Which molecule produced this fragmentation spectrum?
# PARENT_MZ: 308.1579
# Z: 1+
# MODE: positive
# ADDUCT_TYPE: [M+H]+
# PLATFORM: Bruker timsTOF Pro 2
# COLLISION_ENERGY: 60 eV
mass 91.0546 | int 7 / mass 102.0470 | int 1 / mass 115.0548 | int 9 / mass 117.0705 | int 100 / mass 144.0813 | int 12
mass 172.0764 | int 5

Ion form [M+H]+; neutral M computed as 308.1579 - 1.0073 = 307.1506.
22 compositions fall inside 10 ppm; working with C16H19F2N3O (+3.3 ppm; RDBE 8).
So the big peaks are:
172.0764 C11H10NO+, loss of C5H10F2N2
144.0813 C10H10N+, loss of C6H10F2N2O
115.0548 C9H7+, loss of C7H13F2N3O
Bond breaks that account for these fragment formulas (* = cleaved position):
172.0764 *C(=O)c1cc2c(C)cc(C)cc2[nH]1
144.0813 *c1cc2c(C)cc(C)cc2[nH]1
Note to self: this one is Cc1cc(C)c2cc(C(=O)N3CCNCC3C(F)F)[nH]c2c1, C16H19F2N3O.
